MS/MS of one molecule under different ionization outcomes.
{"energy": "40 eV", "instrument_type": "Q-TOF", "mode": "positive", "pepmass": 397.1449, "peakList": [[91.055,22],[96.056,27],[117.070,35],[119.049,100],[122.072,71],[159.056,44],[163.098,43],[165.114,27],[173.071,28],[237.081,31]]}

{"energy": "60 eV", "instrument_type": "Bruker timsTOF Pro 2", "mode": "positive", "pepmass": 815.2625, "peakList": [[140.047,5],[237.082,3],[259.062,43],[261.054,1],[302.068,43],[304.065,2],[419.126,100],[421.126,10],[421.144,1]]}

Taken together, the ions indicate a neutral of 396.1376 from 397.1449 as [M+H]+, 396.1366 from 815.2625 as [2M+Na]+.
- Empirical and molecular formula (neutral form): C19H20N6O2S
- Peak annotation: from the [M+H]+ precursor, 237.081 C10H13N4OS+, 165.114 C8H13N4+, 163.098 C8H11N4+, 159.056 C9H7N2O+, 122.072 C6H8N3+
- Annotation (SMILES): Cc1ccc(-c2nnc(SCC(=O)N3CCN(c4ncccn4)CC3)o2)cc1
